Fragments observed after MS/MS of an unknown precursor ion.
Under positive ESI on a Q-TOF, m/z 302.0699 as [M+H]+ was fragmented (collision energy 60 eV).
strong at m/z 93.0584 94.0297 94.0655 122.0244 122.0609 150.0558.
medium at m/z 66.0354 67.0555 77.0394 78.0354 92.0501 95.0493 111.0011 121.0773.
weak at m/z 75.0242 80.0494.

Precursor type [M+H]+; M(neutral) = 302.0699 - 1.0073 = 301.0626 Da.
Mass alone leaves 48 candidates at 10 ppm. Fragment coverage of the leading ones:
C8H12ClN9S +0.4 ppm, 100%
C10H9F2N5O4 +1.2 ppm, 100%
C15H12ClN3O2 +2.7 ppm, 100%
C10H13Cl2N7 +5.6 ppm, 100%
Spectrum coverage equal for C15H12ClN3O2 and C10H13Cl2N7. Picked C15H12ClN3O2, +2.7 ppm, RDBE 11.
Given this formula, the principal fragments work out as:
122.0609 C7H8NO+, loss of C8H5ClN2O
111.0011 C6H4Cl+, loss of C9H9N3O2
94.0655 C6H8N+, loss of C9H5ClN2O2
94.0297 C5H4NO+, loss of C10H9ClN2O
93.0584 C6H7N+, loss of C9H6ClN2O2
78.0354 C5H4N+, loss of C10H9ClN2O2
77.0394 C6H5+, loss of C9H8ClN3O2; phenyl
Rough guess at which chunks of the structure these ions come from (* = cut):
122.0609 *c1coc(C2CCC2)n1
111.0011 *c1cccc(Cl)c1
77.0394 *c1cccc(*)c1
Verdict: 3-(3-chlorophenyl)-5-(2-cyclobutyl-1,3-oxazol-4-yl)-1,2,4-oxadiazole, formula C15H12ClN3O2, SMILES Clc1cccc(-c2noc(-c3coc(C4CCC4)n3)n2)c1.
Isomers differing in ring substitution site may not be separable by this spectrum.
